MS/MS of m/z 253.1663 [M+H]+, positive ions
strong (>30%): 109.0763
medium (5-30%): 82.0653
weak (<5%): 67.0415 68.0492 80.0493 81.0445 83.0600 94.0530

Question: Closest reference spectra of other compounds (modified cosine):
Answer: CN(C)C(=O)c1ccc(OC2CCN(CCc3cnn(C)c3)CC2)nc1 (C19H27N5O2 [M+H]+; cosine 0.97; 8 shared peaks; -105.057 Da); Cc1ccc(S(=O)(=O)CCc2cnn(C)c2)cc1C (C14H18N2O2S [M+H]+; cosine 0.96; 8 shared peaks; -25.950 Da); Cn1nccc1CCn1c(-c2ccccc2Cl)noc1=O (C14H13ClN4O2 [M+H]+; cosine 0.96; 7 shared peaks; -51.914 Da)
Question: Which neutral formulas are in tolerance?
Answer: C12H20N4O2 (+1.6 ppm), C9H21FN4O3 (-3.0 ppm), C7H21ClN8 (+5.0 ppm), C11H24O6 (+6.9 ppm); 6 CHNOPSFCl formulas within 10 ppm
Question: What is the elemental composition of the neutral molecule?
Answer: C12H20N4O2
Question: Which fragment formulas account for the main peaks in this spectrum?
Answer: 109.0763 C6H9N2+, 83.0600 C4H7N2+, 82.0653 C5H8N+, 68.0492 C4H6N+
Question: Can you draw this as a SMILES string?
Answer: CC1OCCN(CCc2cnn(C)c2)C1C(N)=O
Question: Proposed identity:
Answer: (2R,3S)-2-methyl-4-[2-(1-methyl-1H-pyrazol-4-yl)ethyl]morpholine-3-carboxamide
Question: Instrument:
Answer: Bruker timsTOF Pro 2
Question: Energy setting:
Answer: 40 eV
Question: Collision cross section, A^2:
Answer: 153.3
